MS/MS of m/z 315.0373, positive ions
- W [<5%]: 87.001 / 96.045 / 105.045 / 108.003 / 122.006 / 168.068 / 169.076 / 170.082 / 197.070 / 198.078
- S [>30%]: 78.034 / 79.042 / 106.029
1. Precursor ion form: [M+H]+
2. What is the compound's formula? C14H10N4OS2
3. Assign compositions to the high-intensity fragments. 197.070 C12H9N2O+; 106.029 C6H4NO+; 79.042 C5H5N+; 78.034 C5H4N+
4. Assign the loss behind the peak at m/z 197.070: C2H2N2S2
5. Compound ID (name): N-[4-(1,3,4-thiadiazol-2-ylsulfanyl)phenyl]pyridine-4-carboxamide
6. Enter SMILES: O=C(Nc1ccc(Sc2nncs2)cc1)c1ccncc1
7. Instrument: Bruker timsTOF Pro 2
8. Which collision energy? 60 eV
9. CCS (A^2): 161.7
